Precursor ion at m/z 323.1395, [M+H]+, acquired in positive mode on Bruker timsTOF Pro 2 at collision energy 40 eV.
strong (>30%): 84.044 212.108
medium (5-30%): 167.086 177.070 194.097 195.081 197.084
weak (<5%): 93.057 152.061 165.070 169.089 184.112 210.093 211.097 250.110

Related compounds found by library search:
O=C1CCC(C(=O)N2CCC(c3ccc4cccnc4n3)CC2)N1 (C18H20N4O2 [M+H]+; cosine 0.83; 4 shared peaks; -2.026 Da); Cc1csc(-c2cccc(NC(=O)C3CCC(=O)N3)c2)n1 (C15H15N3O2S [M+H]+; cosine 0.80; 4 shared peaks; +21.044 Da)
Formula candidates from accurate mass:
C19H18N2O3 (+1.5 ppm), C11H19F5N2O3 (+2.0 ppm), C11H22F4N2O2S (-4.9 ppm), C11H23ClN6OS (-6.3 ppm), C15H24ClFO4 (-7.7 ppm); 48 CHNOPSFCl formulas within 10 ppm
Neutral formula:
C19H18N2O3
Any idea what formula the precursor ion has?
C19H19N2O3+
Label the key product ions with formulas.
212.108 C14H14NO+, 197.084 C13H11NO+, 195.081 C14H11O+, 167.086 C13H11+, 84.044 C4H6NO+
Which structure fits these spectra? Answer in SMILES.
O=C1CCC(C(=O)Nc2cccc(-c3ccc4c(c3)CCO4)c2)N1
